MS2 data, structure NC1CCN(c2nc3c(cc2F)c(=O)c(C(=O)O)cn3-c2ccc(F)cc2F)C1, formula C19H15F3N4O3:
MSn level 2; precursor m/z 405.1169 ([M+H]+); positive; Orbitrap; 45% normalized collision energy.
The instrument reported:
344.102;1.00 [C18H13F3N3O+]
275.043;0.31 [C14H6F3N2O+]
324.095;0.26
405.118;0.26 [C19H16F3N4O3+]
304.071;0.23
316.070;0.15 [C16H9F3N3O+]
